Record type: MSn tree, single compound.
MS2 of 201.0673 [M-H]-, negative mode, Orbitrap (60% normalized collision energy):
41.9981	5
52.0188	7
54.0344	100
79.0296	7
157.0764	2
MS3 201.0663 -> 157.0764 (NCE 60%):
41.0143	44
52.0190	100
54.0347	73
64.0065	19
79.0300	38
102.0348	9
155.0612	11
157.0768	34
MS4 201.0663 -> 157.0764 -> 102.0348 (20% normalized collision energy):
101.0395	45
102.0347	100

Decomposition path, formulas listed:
C11H9N2O2- -(CO2)-> C10H9N2- -(C3H5N)-> C7H4N-
{"formula": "C11H10N2O2", "smiles": "[nH]1nc(-c2ccccc2)c(C)c1C(=O)O"}
